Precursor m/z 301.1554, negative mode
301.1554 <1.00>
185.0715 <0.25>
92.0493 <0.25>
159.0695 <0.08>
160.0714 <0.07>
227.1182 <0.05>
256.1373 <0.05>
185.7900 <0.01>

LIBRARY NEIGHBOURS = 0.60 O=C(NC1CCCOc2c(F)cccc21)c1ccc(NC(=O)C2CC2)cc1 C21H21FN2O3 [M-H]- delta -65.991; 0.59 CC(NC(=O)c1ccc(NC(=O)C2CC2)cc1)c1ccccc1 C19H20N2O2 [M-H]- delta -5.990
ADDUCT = [M-H]-
NEUTRAL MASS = 302.1630
FORMULA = C17H22N2O3
FRAGMENTS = 227.1182 C14H15N2O-; 185.0715 C11H9N2O-; 159.0695 C10H9NO-; 92.0493 C6H6N-
SMILES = O=C(NC1CCCCC1O)c1ccc(NC(=O)C2CC2)cc1
INSTRUMENT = Bruker timsTOF Pro 2
COLLISION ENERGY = 40 eV
CCS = 195.9
